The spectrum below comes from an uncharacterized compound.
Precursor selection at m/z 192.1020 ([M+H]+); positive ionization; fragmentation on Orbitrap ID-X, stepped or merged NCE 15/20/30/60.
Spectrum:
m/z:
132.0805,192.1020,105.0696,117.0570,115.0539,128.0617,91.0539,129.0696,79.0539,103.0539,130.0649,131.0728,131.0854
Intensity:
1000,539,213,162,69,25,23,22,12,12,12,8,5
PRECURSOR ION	C11H14NO2+
FRAGMENTS	132.0805 C9H10N+, 117.0570 C8H7N+, 105.0696 C8H9+
NEUTRAL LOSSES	C2H4O2 (acetic acid) to 132.0805
DIAGNOSTIC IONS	91.0539 = benzyl/tropylium
FORMULA	C11H13NO2
RDBE	6
SMILES	c12ccccc1CCNC2CC(=O)O
